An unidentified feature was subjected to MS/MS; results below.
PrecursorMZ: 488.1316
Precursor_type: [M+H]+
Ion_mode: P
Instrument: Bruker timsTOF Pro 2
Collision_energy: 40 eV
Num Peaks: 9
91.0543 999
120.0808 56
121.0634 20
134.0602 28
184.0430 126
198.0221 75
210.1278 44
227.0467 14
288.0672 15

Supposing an [M+H]+ ion, M works out to 488.1316 - 1.0073 = 487.1243 Da.
Formula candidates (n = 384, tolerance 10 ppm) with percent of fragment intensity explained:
C25H20F3NO6 +0.1 ppm, 100%
C23H17N7O6 +0.6 ppm, 100%
C23H25N3O5S2 +1.6 ppm, 100%
Equal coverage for C23H25N3O5S2 and C23H17N7O6 in the MS/MS; the formula we report is C23H25N3O5S2 (+1.6 ppm, RDBE 13).
Given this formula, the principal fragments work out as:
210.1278 C15H16N+, loss of C8H10N2O5S2
198.0221 C8H8NO3S+, loss of C15H18N2O2S
184.0430 C8H10NO2S+, loss of C15H16N2O3S
120.0808 C8H10N+, loss of C15H16N2O5S2
91.0543 C7H7+, loss of C16H19N3O5S2; benzyl/tropylium
Fragment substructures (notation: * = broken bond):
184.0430 *C(C)c1ccc(S(N)(=O)=O)cc1
120.0808 *NC(C)c1ccc(*)cc1
91.0543 *Cc1ccccc1
The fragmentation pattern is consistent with Cc1ccc(S(=O)(=O)NCc2ccccc2)cc1C(=O)NC(C)c1ccc(S(N)(=O)=O)cc1, formula C23H25N3O5S2.
